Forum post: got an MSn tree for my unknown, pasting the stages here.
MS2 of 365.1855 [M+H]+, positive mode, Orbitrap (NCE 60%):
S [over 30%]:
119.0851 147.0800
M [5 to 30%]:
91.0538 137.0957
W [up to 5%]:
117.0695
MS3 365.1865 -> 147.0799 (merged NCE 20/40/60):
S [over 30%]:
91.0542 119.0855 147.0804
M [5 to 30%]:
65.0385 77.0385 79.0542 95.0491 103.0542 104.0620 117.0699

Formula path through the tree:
C22H25N2O3+ -(C12H14N2O2)-> C10H11O+
formula	C22H24N2O3
smiles	COC(=O)C(Cc1c[nH]c2ccccc12)NC(=O)c1c(C)cc(C)cc1C
